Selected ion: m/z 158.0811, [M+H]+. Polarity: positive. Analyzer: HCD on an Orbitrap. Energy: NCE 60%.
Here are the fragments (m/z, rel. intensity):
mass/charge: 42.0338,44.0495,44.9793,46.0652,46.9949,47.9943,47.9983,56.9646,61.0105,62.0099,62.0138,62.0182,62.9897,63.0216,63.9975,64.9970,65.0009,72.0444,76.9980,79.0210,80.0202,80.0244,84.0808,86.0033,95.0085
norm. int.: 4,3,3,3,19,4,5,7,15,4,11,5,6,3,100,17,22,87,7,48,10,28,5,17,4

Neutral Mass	157.0739
Formula	C7H11NO3
Smiles	CN(C)C(=O)C1CC1C(=O)O
